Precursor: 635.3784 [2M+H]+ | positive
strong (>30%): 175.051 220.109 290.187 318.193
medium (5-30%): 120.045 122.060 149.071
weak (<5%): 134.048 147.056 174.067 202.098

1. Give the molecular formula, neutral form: C16H23N5O2
2. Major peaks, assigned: 318.193 C16H24N5O2+
3. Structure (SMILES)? N(CC)(C(=O)c1ccc(OC)c(-n2cnnn2)c1)C(C)C(C)C
4. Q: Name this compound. N-ethyl-4-methoxy-N-(3-methylbutan-2-yl)-3-(1H-1,2,3,4-tetrazol-1-yl)benzamide
5. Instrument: Bruker timsTOF Pro 2
6. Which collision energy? 20/40/60 eV combined
7. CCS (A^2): 247.0
